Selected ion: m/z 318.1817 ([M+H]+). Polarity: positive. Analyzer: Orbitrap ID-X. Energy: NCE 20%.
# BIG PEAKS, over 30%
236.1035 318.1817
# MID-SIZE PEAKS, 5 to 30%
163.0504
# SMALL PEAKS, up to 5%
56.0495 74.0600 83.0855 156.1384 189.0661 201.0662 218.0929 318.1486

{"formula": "C17H23N3O3", "smiles": "OC(CNC1CCCCC1)COc1ccc(-c2nnco2)cc1"}
